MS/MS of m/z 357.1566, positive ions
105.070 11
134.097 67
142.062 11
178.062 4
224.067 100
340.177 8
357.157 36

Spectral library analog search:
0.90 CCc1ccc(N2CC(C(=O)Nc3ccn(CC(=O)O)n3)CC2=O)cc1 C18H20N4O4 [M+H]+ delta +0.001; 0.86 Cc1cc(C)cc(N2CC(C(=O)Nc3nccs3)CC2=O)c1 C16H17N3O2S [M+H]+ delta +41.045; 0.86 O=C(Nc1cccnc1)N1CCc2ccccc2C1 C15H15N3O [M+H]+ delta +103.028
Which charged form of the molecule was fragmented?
[M+H]+
Give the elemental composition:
C18H20N4O4
Fragment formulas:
224.067 C9H10N3O4+, 142.062 C5H8N3O2+, 134.097 C9H12N+
Please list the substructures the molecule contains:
carboxylic acid; amide; lactam; benzene ring; pyrazole
Translate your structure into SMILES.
O=C(O)Cn1ccc(NC(=O)C2CC(=O)N(CCc3ccccc3)C2)n1
MS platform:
Bruker timsTOF Pro 2
Energy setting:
20 eV
CCS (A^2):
182.2
